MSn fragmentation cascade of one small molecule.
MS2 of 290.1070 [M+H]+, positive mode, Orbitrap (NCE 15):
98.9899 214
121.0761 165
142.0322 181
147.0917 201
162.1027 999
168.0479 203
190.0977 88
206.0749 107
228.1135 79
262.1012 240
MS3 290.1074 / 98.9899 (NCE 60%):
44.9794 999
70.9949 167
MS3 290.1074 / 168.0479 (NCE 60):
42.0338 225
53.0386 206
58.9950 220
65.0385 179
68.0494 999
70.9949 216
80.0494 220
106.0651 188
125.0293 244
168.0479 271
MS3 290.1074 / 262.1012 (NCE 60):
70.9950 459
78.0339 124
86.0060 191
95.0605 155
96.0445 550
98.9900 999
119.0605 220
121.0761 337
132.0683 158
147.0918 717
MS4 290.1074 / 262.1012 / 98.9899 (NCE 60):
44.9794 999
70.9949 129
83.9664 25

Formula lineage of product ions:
C13H16N5OS+, minus N2 gives C13H16N3OS+
Q: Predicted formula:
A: C13H15N5OS
Q: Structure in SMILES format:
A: Cc1nnsc1C(=O)N1CCN(c2ccccn2)CC1
